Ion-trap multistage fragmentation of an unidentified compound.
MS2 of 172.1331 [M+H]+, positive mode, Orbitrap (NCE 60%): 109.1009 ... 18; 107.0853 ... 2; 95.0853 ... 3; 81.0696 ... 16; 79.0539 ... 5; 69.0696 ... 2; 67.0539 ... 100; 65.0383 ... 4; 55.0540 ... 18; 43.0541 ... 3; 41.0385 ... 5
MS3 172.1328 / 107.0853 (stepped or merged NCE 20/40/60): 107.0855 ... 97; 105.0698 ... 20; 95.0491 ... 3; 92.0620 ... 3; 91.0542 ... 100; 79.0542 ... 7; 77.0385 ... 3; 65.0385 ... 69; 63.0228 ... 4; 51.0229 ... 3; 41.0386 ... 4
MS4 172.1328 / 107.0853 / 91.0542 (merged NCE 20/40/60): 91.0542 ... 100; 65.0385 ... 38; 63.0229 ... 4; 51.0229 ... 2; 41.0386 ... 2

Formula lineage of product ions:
C9H18NO2+, minus CH7NO2 gives C8H11+, minus CH4 gives C7H7+
Q: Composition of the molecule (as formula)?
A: C9H17NO2
Q: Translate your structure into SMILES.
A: CC1CCCC(C(N)C(=O)O)C1
